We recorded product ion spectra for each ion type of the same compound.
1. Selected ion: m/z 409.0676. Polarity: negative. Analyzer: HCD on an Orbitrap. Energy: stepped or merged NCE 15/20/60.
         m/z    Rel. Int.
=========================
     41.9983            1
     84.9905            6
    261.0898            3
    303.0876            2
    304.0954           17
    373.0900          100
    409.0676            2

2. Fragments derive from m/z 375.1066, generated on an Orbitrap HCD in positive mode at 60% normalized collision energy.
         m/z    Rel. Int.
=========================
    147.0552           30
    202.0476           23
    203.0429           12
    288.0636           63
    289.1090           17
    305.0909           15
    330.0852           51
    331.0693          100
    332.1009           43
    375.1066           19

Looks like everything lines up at 374.0982 from 409.0676 as [M+Cl]-, 374.0993 from 375.1066 as [M+H]+ neutral.
- Provide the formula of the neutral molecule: C18H13F3N4O2
- Fragment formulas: from the [M+H]+ precursor, 332.1009 C17H13F3N3O+; 330.0852 C17H11F3N3O+
- Annotation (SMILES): NC(=O)c1cccc(-c2cc(Nc3ccc(OC(F)(F)F)cc3)ncn2)c1
- Name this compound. GNF-2
